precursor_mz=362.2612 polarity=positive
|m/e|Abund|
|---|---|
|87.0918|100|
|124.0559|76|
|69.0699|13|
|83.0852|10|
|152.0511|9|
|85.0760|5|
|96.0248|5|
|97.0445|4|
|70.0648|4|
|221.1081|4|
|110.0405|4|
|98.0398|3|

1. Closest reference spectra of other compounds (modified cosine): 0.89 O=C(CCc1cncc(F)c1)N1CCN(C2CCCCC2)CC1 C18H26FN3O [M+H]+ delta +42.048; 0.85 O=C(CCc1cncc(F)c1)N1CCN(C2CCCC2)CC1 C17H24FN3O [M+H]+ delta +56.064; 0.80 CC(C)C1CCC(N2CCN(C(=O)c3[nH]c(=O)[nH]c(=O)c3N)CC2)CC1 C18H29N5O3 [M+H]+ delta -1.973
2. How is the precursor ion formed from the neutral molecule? [M+H]+
3. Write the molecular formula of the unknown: C21H32FN3O
4. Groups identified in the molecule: amide, tertiary amine, pyridine, piperazine, aryl fluoride
5. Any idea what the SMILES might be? CC(C)C1CCC(N2CCN(C(=O)CCc3cncc(F)c3)CC2)CC1
6. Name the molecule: 3-(5-fluoropyridin-3-yl)-1-{4-[4-(propan-2-yl)cyclohexyl]piperazin-1-yl}propan-1-one
7. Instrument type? Bruker timsTOF Pro 2
8. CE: 60 eV
9. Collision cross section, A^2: 187.0
